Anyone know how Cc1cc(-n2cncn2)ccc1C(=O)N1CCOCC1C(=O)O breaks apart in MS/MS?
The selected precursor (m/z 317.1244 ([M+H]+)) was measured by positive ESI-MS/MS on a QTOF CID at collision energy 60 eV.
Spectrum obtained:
High (above 30% of base peak): 89.040	104.050	131.061	158.072	159.080
Mid (5-30%): 77.040	79.055	91.055	105.072	106.066	116.050	117.034	118.042	132.044	133.076	145.077	159.056	173.096	186.067	204.078
